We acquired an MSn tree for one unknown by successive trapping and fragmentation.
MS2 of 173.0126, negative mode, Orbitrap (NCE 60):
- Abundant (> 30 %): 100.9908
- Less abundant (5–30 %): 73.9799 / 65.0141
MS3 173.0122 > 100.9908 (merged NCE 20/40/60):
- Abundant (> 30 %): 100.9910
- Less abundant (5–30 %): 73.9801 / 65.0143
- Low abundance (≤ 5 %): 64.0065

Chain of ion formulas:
C6H6ClN2O2- -(C3H4O2)-> C3H2ClN2-
Which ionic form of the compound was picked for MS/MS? [M-H]-. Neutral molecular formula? C6H7ClN2O2. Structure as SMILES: O=C(O)CCn1cc(Cl)cn1.
